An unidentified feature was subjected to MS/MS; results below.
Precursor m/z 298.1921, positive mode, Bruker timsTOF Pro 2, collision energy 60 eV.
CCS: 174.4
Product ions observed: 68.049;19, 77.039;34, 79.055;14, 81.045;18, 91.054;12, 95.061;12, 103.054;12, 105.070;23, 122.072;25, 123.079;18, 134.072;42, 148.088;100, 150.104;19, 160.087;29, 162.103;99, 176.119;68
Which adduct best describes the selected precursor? [M+H]+
Which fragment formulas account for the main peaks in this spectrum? 176.119 C10H14N3+, 162.103 C9H12N3+, 148.088 C8H10N3+
Formula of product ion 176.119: C10H14N3+
Are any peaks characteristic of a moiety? 77.039 = phenyl
What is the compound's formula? C18H23N3O
Calc. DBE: 9
Please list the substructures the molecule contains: benzene ring
2D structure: c1(C2CC2)nc(C2CC2)nn1CCOc1c(C)cccc1C
